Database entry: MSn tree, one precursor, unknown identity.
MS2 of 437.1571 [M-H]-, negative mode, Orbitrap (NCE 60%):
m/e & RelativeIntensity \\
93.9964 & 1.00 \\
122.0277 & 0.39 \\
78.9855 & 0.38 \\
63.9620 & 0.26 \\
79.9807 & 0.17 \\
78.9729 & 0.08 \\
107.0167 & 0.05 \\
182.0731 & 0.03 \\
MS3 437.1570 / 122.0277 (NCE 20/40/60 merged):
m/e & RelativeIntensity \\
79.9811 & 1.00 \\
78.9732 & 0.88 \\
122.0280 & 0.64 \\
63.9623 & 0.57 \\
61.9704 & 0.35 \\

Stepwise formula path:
C21H29N2O4S2-, minus C18H21NO2S gives C3H8NO2S-
1. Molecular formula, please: C21H30N2O4S2
2. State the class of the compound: Biphenyls and derivatives
3. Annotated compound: Mibampator
4. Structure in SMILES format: CC(CNS(=O)(=O)C(C)C)c1ccc(-c2ccc(CCNS(C)(=O)=O)cc2)cc1
